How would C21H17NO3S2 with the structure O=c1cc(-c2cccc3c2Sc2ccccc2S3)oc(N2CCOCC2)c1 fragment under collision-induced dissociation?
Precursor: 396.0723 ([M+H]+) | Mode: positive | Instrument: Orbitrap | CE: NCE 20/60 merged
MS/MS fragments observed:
intense, above 30% of base peak: 68.9971,70.0287 [C3H4NO+],88.0756 [C4H10NO+],208.0343,396.0724 [C21H18NO3S2+]
moderate, 5-30%: 114.0549,240.0065,241.0143
